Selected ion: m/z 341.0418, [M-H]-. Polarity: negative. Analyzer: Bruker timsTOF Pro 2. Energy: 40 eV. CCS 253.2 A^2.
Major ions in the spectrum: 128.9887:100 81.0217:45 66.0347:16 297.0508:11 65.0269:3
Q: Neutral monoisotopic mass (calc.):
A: 342.0486
Q: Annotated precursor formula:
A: C14H11F2N2O4S-
Q: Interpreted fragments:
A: 297.0508 C13H11F2N2O2S-; 128.9887 C4H3NO2S-; 81.0217 C4H3NO-; 66.0347 C4H4N-
Q: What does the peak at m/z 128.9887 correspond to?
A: C4H3NO2S-
Q: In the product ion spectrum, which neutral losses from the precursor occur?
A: CO2 (carbon dioxide) to 297.0508
Q: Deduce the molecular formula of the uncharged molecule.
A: C14H12F2N2O4S
Q: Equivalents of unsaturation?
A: 9
Q: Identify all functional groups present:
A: carboxylic acid, sulfonamide, benzene ring
Q: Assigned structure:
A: O=C(O)c1cc(S(=O)(=O)N2Cc3ccccc3C(F)(F)C2)c[nH]1
